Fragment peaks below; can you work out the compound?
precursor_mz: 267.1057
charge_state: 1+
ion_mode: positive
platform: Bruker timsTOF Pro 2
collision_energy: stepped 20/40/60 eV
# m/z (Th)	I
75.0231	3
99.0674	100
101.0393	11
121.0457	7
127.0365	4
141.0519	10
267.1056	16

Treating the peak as [M+H]+ leaves a neutral of 267.1057 - 1.0073 = 266.0984 Da.
19 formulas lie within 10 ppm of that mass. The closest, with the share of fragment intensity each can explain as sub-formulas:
C12H12F2N4O +1.9 ppm, 100%
C15H11FN4 +6.2 ppm, 90%
C12H15FN4S -6.5 ppm, 90%
C7H15FN6O2S +8.6 ppm, 98%
Scoring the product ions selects C12H12F2N4O (mass error +1.9 ppm, RDBE 8).
With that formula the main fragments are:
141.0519 C8H7F2+, loss of C4H6N4O
127.0365 C7H5F2+, loss of C5H8N4O
99.0674 C3H7N4+, loss of C9H6F2O
For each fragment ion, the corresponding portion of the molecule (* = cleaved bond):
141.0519 *CCc1cc(F)ccc1F
127.0365 *Cc1cc(F)ccc1F
99.0674 *Nc1nncn1C
Top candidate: 3-(2,5-difluorophenyl)-N-(4-methyl-4H-1,2,4-triazol-3-yl)propanamide, C12H12F2N4O, SMILES Cn1cnnc1NC(=O)CCc1cc(F)ccc1F
